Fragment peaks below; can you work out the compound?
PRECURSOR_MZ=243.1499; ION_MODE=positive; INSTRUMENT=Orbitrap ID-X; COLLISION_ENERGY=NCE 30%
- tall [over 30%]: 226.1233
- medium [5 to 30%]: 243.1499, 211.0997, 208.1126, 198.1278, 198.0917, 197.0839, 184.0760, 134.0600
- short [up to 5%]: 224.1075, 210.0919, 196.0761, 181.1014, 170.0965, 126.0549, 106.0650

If [M+H]+ is correct, the neutral compound is 243.1499 - 1.0073 = 242.1426 Da.
Q: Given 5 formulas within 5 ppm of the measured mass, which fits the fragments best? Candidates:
C7H20ClFN6 +1.7 ppm, 80%
C12H19FN2O2 -1.8 ppm, 3%
C15H18N2O +2.9 ppm, 91%
C13H23O2P -3.9 ppm, 0%
Anyone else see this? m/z 198.1278 fits C14H16N+ from C15H18N2O but nothing from C7H20ClFN6.
With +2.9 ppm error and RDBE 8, C15H18N2O fits the fragments better than the alternatives.
Working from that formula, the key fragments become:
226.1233 C15H16NO+, loss of ammonia (H3N)
211.0997 C14H13NO+, loss of CH6N
198.0917 C13H12NO+, loss of C2H7N
197.0839 C13H11NO+, loss of C2H8N
184.0760 C12H10NO+, loss of C3H9N
Proposed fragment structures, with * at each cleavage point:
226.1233 *C12CC(C)=CC(Cc3[nH]c(=O)ccc31)C2=CC
Pathway, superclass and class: Alkaloids; Pseudoalkaloids
Detected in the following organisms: Huperzia serrata, Phlegmariurus varius and 19 more
So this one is Huperzine A, C15H18N2O, with SMILES CC=C1C2C=C(C)CC1(N)c1ccc(=O)[nH]c1C2.
